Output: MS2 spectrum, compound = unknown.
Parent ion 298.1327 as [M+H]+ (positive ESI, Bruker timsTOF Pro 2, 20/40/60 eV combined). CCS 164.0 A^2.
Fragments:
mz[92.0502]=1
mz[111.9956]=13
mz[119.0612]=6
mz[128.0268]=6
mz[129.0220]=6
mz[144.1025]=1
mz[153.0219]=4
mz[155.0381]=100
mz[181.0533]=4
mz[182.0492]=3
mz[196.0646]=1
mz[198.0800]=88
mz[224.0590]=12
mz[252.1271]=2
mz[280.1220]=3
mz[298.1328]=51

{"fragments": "224.0590 C10H11ClN3O+, 198.0800 C9H13ClN3+, 155.0381 C7H8ClN2+, 129.0220 C5H6ClN2+, 111.9956 C5H3ClN+", "formula": "C14H20ClN3O2", "smiles": "CC(C)C(O)C(=O)N1CCN(c2ncccc2Cl)CC1", "name": "(2S)-1-[4-(3-chloropyridin-2-yl)piperazin-1-yl]-2-hydroxy-3-methylbutan-1-one"}
